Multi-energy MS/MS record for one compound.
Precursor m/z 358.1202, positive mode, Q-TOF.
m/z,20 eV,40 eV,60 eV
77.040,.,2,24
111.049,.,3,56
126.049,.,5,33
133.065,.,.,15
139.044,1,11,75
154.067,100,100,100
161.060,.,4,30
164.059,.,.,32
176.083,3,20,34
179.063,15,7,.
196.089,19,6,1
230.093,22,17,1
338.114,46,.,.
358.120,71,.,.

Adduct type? [M+H]+. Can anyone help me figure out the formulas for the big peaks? 338.114 C18H16N3O4+, 196.089 C9H11FN3O+, 154.067 C8H9FNO+, 139.044 C7H6FNO+, 111.049 C6H6FN+. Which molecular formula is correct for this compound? C18H16FN3O4. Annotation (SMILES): COc1ccc(F)c(NCc2noc(C3COc4ccccc4O3)n2)c1.
